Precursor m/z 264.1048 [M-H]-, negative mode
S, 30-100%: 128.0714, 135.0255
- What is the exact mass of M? 265.1114
- Best-fit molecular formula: C14H16FNO3
- Assign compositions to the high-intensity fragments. 135.0255 C8H4FO-; 128.0714 C6H10NO2-
- Substructures: carboxylic acid, amide, benzene ring, piperidine, aryl fluoride
- Output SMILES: O=C(O)C1CCCCN1C(=O)Cc1ccc(F)cc1
- Instrument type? Bruker timsTOF Pro 2
- Which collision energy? 60 eV
- Collision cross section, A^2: 162.6
